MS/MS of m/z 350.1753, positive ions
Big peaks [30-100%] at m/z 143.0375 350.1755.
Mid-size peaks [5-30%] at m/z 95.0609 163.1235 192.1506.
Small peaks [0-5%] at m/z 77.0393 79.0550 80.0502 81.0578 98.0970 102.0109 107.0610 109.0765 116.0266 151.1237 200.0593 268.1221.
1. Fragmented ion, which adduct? [M+H]+
2. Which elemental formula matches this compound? C17H24ClN5O
3. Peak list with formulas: 200.0593 C8H11ClN3O+; 163.1235 C10H15N2+; 151.1237 C9H15N2+; 143.0375 C6H8ClN2+; 95.0609 C5H7N2+
4. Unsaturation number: 8
5. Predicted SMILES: Cc1nn(CC(=O)N2CC(c3cnn(C)c3)C(C)(C)C2)c(C)c1Cl
6. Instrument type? Bruker timsTOF Pro 2
7. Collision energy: stepped 20/40/60 eV
8. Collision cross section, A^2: 191.0
